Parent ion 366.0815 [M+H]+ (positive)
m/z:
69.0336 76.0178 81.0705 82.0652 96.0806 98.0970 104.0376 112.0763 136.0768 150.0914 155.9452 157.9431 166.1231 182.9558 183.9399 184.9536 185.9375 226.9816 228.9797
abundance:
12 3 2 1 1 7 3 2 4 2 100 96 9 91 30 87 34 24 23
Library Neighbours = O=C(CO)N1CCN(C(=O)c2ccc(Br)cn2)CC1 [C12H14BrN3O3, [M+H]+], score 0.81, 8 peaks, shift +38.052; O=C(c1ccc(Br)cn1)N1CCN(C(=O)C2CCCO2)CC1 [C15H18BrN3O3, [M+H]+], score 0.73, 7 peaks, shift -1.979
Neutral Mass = 365.0739
Formula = C16H20BrN3O2
Precursor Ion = C16H21BrN3O2+
Fragments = 226.9816 C8H8BrN2O+; 183.9399 C6H3BrNO+; 182.9558 C6H4BrN2+; 166.1231 C10H16NO+; 155.9452 C5H3BrN+; 136.0768 C8H10NO+; 98.0970 C6H12N+; 69.0336 C4H5O+
Groups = amide, pyridine, piperazine, aryl bromide
Smiles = C1CC1C(=O)N1CCN(C(=O)c2ccc(Br)cn2)C(C)(C)C1
Instrument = Bruker timsTOF Pro 2
Collision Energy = 60 eV
Ccs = 181.3
